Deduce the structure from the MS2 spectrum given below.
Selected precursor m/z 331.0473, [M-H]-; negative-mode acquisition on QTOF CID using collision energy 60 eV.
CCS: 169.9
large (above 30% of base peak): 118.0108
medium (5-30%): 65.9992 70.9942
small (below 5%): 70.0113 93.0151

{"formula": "C14H12ClF3N2O2", "smiles": "CC(C)(NC(=O)c1ccc(F)cc1Cl)c1cc(C(F)F)on1"}
